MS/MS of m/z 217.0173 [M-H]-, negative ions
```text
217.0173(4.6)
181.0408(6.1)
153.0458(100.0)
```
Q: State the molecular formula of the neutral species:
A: C11H7ClN2O
Q: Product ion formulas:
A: 181.0408 C11H5N2O-, 153.0458 C10H5N2-
Q: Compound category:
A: Organoheterocyclic compounds > Indoles and derivatives > Indoles
Q: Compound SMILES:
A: Clc1ncoc1-c1c[nH]c2ccccc12
Q: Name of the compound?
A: Streptochlorin
Q: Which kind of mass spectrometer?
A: Orbitrap ID-X
Q: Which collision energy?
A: 20% (normalized)
